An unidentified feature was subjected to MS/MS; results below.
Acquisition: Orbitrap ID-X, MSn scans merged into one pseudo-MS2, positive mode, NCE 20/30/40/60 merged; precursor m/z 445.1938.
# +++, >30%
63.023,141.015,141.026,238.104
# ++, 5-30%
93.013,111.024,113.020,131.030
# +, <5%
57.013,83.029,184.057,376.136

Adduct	[M+H]+
Formula	C24H26F2N2O4
Smiles	O=C(c1ccc(OCC2CCCN(C(=O)c3ccc(F)c(F)c3)C2)cc1)N1CCOCC1
